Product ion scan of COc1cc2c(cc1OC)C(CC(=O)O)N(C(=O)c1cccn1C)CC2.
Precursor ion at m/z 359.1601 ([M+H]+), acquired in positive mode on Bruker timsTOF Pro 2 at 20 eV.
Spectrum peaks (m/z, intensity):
m/e | Relative
108.045 | 100
299.139 | 85
216.102 | 70
192.102 | 26
341.150 | 12
234.114 | 11
260.091 | 8
359.161 | 7
236.092 | 6
